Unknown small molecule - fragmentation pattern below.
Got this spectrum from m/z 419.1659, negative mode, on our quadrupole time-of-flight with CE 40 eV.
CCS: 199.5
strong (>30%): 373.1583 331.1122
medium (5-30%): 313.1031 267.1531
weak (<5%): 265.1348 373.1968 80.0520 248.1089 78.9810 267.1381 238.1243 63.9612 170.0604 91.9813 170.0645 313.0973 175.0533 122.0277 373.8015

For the [M+HCOO]- case the neutral comes to 419.1659 - 44.9982 = 374.1677 Da.
Elemental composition C20H26N2O3S (+3.4 ppm, RDBE 9), picked from 90 formulas within 10 ppm.
Product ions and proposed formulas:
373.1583 C20H25N2O3S-, loss of formic acid from the adduct (CH2O2)
331.1122 C17H19N2O3S-, loss of C4H8O2
313.1031 C17H17N2O2S-, loss of C4H10O3
265.1348 C17H17N2O-, loss of C4H10O4S
80.0520 C5H6N-, loss of C16H21NO5S
Which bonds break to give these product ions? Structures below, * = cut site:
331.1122 *S(=O)(=O)NCC1CCCN(C(=O)c2cccc3ccccc23)C1
265.1348 *NCC1CCCN(C(=O)c2cccc3ccccc23)C1
80.0520 *C1CCCN(*)C1
Assigned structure CC(C)S(=O)(=O)NCC1CCCN(C(=O)c2cccc3ccccc23)C1; molecular formula C20H26N2O3S.
